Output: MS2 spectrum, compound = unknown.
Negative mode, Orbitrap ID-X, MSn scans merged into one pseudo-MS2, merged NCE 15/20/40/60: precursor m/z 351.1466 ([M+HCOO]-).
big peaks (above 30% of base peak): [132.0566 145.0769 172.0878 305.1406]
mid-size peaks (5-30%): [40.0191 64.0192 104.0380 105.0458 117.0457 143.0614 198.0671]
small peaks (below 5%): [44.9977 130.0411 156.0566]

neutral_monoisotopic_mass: 306.1481. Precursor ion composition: C19H19N4O3-. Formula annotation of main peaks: 305.1406 C18H17N4O-; 172.0878 C10H10N3-; 132.0566 C7H6N3-. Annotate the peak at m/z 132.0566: C7H6N3-. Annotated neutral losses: CH2O2 (formic acid from the adduct) to 305.1406. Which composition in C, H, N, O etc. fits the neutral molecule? C18H18N4O. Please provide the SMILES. Cc1cc(NC2CCC(=O)NC2c2ccccc2)ncc1C#N. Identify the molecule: rac-4-methyl-6-{[(2R,3S)-6-oxo-2-phenylpiperidin-3-yl]amino}pyridine-3-carbonitrile.
